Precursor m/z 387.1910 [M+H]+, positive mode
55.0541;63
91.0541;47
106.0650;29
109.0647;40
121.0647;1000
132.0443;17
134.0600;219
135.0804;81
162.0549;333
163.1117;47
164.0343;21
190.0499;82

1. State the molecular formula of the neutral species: C21H26N2O5
2. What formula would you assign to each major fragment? 162.0549 C9H8NO2+; 134.0600 C8H8NO+; 121.0647 C8H9O+
3. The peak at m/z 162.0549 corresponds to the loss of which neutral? C12H19NO3
4. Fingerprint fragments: 121.0647 = methoxybenzyl, 91.0541 = benzyl/tropylium
5. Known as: Olodaterol
6. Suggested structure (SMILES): COc1ccc(CC(C)(C)NCC(O)c2cc(O)cc3c2OCC(=O)N3)cc1
7. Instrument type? Orbitrap ID-X
8. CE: 60% (normalized)
